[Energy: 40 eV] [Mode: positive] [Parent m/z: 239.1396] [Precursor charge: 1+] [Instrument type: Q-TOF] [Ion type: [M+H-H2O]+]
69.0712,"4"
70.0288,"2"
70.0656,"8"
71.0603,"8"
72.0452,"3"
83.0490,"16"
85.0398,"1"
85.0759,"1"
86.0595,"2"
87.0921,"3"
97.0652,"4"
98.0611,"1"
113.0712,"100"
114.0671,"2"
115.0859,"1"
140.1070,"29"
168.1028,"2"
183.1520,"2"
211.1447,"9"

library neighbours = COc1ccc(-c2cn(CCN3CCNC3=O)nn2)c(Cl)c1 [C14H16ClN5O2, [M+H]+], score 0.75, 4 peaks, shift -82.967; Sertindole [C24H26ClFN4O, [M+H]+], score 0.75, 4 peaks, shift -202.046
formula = C12H20N2O4
fragments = 211.1447 C11H19N2O2+, 140.1070 C8H14NO+, 113.0712 C5H9N2O+, 97.0652 C6H9O+, 83.0490 C5H7O+, 71.0603 C3H7N2+, 70.0656 C4H8N+, 69.0712 C5H9+
neutral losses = CO (carbon monoxide) to 211.1447
groups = carboxylic acid, amide, lactam, piperazine
smiles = C1(=O)NCCN(C(=O)CC(C)(C)CC(=O)O)C1C
